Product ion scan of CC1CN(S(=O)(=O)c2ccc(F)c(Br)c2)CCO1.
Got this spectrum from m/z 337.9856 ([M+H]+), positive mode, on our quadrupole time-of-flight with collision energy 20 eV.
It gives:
strong (>30%): 337.987 [C11H14BrFNO3S+] 279.946 [C8H8BrFNO2S+] 101.084 [C5H11NO+]
medium (5-30%): 236.901 116.071 84.081 [C5H10N+]
weak (<5%): 70.065 [C4H8N+]
